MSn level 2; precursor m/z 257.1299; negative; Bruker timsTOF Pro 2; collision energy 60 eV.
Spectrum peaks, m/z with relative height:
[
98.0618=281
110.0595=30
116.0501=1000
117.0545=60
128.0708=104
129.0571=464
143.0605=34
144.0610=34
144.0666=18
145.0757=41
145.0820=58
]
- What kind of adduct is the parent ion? [M-H]-
- Suggest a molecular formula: C15H18N2O2
- Output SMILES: C1CC(C(=O)NCc2cc3ccccc3[nH]2)CCO1
